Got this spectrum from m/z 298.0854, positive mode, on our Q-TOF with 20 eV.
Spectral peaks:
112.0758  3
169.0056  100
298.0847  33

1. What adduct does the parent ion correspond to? [M+NH4]+
2. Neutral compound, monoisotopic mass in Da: 280.0518
3. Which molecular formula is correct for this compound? C12H12N2O4S
4. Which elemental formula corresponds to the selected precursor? C12H16N3O4S+
5. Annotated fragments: 169.0056 C6H5N2O2S+
6. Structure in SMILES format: CCOC(=O)Cc1csc(NC(=O)c2ccco2)n1
